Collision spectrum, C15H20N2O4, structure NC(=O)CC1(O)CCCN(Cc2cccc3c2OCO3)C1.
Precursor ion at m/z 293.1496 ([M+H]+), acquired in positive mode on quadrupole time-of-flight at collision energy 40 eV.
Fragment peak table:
masses = { 72.081, 77.039, 79.055, 98.060, 105.033, 126.053, 135.044, 196.095 };
heights = { 2, 9, 8, 4, 3, 5, 100, 10 };
CCS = 163.0
